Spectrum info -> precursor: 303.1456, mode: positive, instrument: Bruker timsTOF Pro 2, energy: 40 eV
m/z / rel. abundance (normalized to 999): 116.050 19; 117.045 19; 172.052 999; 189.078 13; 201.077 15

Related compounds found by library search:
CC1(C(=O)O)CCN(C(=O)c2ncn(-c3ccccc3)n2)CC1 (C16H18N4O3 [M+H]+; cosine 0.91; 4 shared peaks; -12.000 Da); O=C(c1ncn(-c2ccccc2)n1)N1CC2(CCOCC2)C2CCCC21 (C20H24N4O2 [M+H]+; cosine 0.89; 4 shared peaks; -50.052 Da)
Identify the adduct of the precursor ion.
[M+H]+
Assigned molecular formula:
C15H18N4O3
Assign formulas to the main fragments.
172.052 C9H6N3O+
Single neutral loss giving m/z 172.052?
C6H13NO2
Tentative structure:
CC(C)OC(=O)CCNC(=O)c1cnn(-c2ccccc2)n1
